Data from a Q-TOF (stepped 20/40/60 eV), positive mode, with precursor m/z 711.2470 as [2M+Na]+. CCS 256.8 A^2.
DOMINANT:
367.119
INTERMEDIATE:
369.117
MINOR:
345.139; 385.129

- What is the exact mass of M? 344.1292
- Deduce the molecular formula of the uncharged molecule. C19H21ClN2O2
- Count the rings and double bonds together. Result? 10
